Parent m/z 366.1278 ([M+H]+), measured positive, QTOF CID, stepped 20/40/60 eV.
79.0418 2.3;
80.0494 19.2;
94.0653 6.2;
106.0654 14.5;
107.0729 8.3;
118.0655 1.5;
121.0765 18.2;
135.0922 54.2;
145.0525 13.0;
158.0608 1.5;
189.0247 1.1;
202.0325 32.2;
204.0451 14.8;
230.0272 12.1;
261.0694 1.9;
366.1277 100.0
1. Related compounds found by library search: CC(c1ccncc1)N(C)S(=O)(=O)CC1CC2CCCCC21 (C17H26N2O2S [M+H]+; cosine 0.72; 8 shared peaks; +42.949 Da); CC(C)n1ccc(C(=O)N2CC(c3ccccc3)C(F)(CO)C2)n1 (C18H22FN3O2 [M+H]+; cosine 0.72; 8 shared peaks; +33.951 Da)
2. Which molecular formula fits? C20H19N3O2S
3. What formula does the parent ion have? C20H20N3O2S+
4. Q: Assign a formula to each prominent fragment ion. 202.0325 C11H8NOS+, 135.0922 C8H11N2+, 80.0494 C5H6N+
5. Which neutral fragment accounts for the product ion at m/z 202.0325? C9H12N2O
6. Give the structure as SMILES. CC(c1ccncc1)N(C)C(=O)c1cnc(-c2ccc3c(c2)CCO3)s1
